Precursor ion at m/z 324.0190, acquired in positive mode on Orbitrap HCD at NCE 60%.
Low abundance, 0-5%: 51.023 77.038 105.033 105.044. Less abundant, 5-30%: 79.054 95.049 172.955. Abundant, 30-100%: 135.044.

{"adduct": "[M+H]+", "neutral_mass": "323.0116", "precursor_ion": "C15H12Cl2NO3+", "fragments": "172.955 C7H3Cl2O+, 135.044 C8H7O2+, 105.033 C7H5O+, 95.049 C6H7O+, 79.054 C6H7+", "diagnostic_ions": "135.044 = methylenedioxybenzyl or methoxybenzoyl, 105.033 = benzoyl, 77.038 = phenyl", "formula": "C15H11Cl2NO3", "rdbe": "10", "class": "Benzene and substituted derivatives / Benzoic acids and derivatives", "groups": "amide, benzene ring, aryl chloride", "smiles": "O=C(NCc1ccc2c(c1)OCO2)c1c(Cl)cccc1Cl", "name": "Alda-1"}
